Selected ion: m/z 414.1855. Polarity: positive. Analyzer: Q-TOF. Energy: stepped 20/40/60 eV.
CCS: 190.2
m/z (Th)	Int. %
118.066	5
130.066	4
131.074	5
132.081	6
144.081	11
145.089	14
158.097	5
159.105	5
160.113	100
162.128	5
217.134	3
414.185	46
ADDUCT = [M+H]+
CANDIDATE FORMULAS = C19H34ClF2NS2 (-1.7 ppm), C16H26F3N3O6 (+2.1 ppm), C22H27N3O3S (+2.2 ppm), C16H29F6NO2S (-9.9 ppm); 112 CHNOPSFCl formulas within 10 ppm
FORMULA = C22H27N3O3S
FRAGMENTS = 160.113 C11H14N+, 145.089 C10H11N+, 144.081 C10H10N+
RDBE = 11
NAME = 4-[1-(1-methanesulfonyl-2,3,4,5-tetrahydro-1H-1,4-benzodiazepine-4-carbonyl)cyclopropyl]-N,N-dimethylaniline
SMILES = CN(C)c1ccc(C2(C(=O)N3CCN(S(C)(=O)=O)c4ccccc4C3)CC2)cc1
